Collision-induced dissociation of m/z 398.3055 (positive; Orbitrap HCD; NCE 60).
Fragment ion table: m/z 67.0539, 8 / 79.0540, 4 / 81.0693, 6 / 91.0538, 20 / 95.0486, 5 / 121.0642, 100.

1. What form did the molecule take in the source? [M+H]+
2. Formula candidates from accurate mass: C26H39NO2 (+0.4 ppm), C19H39N7S (-1.4 ppm), C16H37F2N7O2 (+1.4 ppm), C23H40FNO3 (-2.5 ppm), C19H36FN7O (+4.2 ppm); 11 CHNOPSFCl formulas within 5 ppm
3. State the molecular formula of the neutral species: C26H39NO2
4. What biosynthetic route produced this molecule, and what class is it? Fatty acids / Fatty amides / N-acyl amines
5. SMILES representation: CCC=CCC=CCC=CCCCCCCCC(=O)NCc1cccc(OC)c1
6. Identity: FZ9FWW7N2Q
7. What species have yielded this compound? Lepidium meyenii, Heliopsis helianthoides
